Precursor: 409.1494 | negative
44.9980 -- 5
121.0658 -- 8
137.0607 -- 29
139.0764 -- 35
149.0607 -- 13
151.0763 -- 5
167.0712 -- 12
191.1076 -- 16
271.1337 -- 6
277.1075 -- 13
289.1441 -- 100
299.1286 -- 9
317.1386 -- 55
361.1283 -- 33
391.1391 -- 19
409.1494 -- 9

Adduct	[M-H]-
Candidate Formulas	C14H19FN10O4 (-2.0 ppm), C15H31N4O3PS2 (-2.1 ppm), C20H26O9 (-2.5 ppm), C23H29Cl2FO (-3.1 ppm); 77 CHNOPSFCl formulas within 5 ppm
Formula	C20H26O9
Np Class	Terpenoids > Triterpenoids
Groups	lactone, ketone, alcohol
Smiles	CC1=CC(=O)C(O)C2(C)C1CC1OC(=O)C(O)C3(O)C(C)C(O)C4(O)OCC13C42
Name	13,21-dihydroeurycomanone
Main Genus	Eurycoma
Instrument	Orbitrap ID-X, MSn scans merged into one pseudo-MS2
Collision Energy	stepped or merged NCE 15/20/40/60
